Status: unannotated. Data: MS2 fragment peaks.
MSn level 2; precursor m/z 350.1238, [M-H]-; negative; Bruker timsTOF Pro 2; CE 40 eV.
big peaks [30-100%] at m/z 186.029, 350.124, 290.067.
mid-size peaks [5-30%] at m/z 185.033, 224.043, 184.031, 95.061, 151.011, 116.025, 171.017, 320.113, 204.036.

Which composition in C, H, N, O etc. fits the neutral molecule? C16H16F3N5O
Annotated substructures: aniline nitrogen, nitrile, pyridine, pyrazole, trifluoromethyl
Compound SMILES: Cc1c(C2OCCC2Nc2nc(C(F)(F)F)ccc2C#N)cnn1C
